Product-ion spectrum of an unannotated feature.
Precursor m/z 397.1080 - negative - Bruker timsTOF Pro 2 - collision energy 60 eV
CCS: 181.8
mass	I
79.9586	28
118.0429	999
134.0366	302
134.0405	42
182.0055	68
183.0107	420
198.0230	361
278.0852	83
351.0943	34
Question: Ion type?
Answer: [M+HCOO]-
Question: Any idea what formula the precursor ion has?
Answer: C17H21N2O7S-
Question: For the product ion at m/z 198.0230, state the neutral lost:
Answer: C9H13NO4
Question: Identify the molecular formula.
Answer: C16H20N2O5S
Question: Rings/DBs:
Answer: 8
Question: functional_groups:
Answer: amide; sulfonamide; benzene ring; pyrrolidine
Question: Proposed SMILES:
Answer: c1cc(S(=O)(=O)N2CC3COCCC3(C(N)=O)C2)cc2c1OCC2
Question: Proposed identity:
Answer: (3aR,7aR)-2-(2,3-dihydro-1-benzofuran-5-sulfonyl)-octahydropyrano[3,4-c]pyrrole-7a-carboxamide
